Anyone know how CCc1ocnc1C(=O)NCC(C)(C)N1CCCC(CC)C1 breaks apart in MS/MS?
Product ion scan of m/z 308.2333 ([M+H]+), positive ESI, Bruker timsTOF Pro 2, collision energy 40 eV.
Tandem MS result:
114.1283=14 [C7H16N+]
124.0400=100 [C6H6NO2+]
177.1031=2 [C10H13N2O+]
195.1136=8 [C10H15N2O2+]
CCS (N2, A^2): 174.8
